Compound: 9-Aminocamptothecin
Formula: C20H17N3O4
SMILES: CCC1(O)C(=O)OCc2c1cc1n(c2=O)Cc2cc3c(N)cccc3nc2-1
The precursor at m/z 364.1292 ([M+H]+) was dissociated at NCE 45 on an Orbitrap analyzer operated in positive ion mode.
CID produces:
STRONG, above 30% of base peak: 320.140. MEDIUM, 5-30%: 57.033 183.079 196.087 235.111 236.118 263.105 264.113 292.145 364.130. WEAK, below 5%: 184.087 221.107 234.103 274.134 318.124 335.090.
